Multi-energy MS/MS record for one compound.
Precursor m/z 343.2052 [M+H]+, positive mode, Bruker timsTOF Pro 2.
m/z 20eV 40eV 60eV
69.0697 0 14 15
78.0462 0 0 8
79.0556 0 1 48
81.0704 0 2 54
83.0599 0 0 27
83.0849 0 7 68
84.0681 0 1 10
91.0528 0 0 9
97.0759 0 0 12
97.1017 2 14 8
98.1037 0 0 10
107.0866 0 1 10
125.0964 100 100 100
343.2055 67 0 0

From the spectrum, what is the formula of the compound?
C17H30N2O3S
Give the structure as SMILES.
N1(C2CCS(=O)(=O)CC2)CCN(C(=O)C2(CCCC)CC2)CC1
Compound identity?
4-[4-(1-butylcyclopropanecarbonyl)piperazin-1-yl]-1lambda6-thiane-1,1-dione
